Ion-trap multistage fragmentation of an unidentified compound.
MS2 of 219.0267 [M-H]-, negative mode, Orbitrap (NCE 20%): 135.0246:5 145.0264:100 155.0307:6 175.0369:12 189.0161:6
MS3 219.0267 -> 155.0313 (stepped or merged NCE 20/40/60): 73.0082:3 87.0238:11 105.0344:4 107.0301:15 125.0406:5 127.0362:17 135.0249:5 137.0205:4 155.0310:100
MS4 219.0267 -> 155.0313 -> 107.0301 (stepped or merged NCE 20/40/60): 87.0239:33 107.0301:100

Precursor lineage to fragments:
C9H6F3O3- -(CHFO2)-> C8H5F2O- -(CHFO)-> C7H4F-
Give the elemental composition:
C9H7F3O3
Structure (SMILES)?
COc1cc(C(F)(F)F)ccc1C(=O)O
